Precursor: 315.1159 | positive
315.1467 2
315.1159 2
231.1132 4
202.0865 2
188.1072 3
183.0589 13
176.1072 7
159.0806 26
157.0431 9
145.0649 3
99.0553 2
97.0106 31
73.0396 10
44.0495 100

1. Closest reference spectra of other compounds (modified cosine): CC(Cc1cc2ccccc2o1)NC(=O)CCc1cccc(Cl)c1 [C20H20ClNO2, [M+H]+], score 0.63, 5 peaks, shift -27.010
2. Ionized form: [M+H]+
3. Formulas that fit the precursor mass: C17H18N2O2S (-0.9 ppm), C11H17F3N2O5 (-1.1 ppm), C15H12F2N6 (-1.7 ppm), C10H18N8S2 (-3.1 ppm), C19H19ClO2 (+4.0 ppm); 25 CHNOPSFCl formulas within 5 ppm
4. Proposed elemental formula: C17H18N2O2S
5. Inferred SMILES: CC(Cc1cc2ccccc2o1)NC(=O)NCc1cccs1
6. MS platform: Orbitrap ID-X
7. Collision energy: NCE 20
